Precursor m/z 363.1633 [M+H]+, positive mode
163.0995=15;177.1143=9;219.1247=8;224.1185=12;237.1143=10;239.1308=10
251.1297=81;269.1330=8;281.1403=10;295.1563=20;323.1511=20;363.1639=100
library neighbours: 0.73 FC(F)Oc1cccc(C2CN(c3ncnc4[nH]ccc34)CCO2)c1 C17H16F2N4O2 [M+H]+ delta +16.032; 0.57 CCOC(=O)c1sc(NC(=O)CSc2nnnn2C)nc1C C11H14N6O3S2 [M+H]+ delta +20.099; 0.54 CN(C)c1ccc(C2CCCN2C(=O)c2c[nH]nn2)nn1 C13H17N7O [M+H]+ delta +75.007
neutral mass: 362.1554
formula: C18H20F2N4O2
fragments: 323.1511 C18H19N4O2+; 251.1297 C15H15N4+; 224.1185 C14H14N3+
groups: benzene ring; morpholine; pyrimidine
smiles: C1COC(c2cccc(OC(F)F)c2)CN1c1cc(NC2CC2)ncn1
instrument: Bruker timsTOF Pro 2
collision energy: 40 eV
ccs: 183.3
